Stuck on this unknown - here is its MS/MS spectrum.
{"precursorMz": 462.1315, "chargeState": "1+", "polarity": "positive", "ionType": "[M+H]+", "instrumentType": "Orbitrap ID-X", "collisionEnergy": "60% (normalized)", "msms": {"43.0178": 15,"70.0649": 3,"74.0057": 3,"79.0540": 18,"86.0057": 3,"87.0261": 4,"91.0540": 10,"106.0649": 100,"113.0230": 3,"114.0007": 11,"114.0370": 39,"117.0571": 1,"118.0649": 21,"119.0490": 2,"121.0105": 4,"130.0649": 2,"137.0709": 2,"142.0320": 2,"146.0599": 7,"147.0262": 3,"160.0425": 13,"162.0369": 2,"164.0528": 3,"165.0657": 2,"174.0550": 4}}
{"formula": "C21H23N3O7S", "smiles": "Cc1oc(=O)oc1COC(=O)C1N2C(=O)C(NC(=O)C(N)c3ccccc3)C2SC1(C)C", "name": "Lenampicillin"}
